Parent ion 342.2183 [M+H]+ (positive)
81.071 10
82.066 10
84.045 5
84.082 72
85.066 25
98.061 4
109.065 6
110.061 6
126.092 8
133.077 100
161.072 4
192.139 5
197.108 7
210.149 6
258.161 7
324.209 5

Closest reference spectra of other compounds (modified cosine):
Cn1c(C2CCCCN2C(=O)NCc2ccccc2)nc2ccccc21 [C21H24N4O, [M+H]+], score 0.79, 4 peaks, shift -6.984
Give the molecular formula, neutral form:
C20H27N3O2
Fragment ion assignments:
133.077 C8H9N2+, 85.066 C5H9O+, 84.082 C5H10N+
Which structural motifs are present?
amide, alcohol, benzene ring, piperidine, imidazole
Structure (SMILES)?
Cc1nc2ccccc2n1C1CCN(C(=O)CC(C)(O)C2CC2)CC1
Which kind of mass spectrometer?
Bruker timsTOF Pro 2
Which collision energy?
40 eV
Collision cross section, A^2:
186.6
